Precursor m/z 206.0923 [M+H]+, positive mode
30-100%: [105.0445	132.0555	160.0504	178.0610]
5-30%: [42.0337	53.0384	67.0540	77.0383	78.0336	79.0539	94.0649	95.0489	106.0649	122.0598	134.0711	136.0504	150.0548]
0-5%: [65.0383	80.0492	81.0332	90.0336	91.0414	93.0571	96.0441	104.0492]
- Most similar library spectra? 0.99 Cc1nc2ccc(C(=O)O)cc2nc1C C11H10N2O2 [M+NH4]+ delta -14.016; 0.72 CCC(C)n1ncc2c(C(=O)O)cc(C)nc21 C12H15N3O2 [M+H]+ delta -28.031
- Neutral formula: C10H11N3O2
- Parent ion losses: C2H4 (ethylene) to 178.0610
- Putative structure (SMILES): CCn1ncc2cc(C(=O)O)c(C)nc21
- Which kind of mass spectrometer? Orbitrap ID-X
- Energy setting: NCE 60%
